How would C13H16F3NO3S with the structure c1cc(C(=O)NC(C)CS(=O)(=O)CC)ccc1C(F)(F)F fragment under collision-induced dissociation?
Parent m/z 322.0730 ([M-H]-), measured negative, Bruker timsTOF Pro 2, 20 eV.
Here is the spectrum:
**30-100%** 93.002,322.073
**5-30%** 107.017,188.033,63.963,78.987
**0-5%** 214.049
CCS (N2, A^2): 168.7
